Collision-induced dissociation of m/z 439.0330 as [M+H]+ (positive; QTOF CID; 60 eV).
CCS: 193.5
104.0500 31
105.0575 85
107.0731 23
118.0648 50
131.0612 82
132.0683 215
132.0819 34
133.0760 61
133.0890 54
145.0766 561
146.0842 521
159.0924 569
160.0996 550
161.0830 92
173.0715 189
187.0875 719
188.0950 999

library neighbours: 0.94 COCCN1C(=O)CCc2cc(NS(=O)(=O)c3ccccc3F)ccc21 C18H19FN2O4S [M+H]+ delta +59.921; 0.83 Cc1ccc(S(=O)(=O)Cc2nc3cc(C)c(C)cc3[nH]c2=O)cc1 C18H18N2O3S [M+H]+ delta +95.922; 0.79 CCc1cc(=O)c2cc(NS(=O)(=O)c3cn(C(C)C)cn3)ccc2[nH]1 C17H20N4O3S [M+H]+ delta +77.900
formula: C18H19BrN2O4S
name: 2-bromo-N-[1-(2-methoxyethyl)-2-oxo-1,2,3,4-tetrahydroquinolin-6-yl]benzene-1-sulfonamide
smiles: COCCN1C(=O)CCc2cc(NS(=O)(=O)c3ccccc3Br)ccc21
